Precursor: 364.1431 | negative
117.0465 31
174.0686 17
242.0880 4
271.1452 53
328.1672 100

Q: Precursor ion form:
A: [M+Cl]-
Q: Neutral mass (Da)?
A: 329.1739
Q: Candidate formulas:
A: C18H23N3O3 (-0.7 ppm), C12H24N7O2P (+2.4 ppm), C13H29FNO5P (-9.2 ppm); 34 CHNOPSFCl formulas within 10 ppm
Q: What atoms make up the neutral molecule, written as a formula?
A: C18H23N3O3
Q: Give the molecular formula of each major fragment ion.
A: 328.1672 C18H22N3O3-, 117.0465 C7H5N2-
Q: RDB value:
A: 9
Q: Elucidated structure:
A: C(=O)(Nc1cccc(-c2nnc(C)o2)c1)C(CC)OC1CCCC1
Q: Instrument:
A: Bruker timsTOF Pro 2
Q: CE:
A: 20/40/60 eV combined
Q: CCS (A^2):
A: 196.5
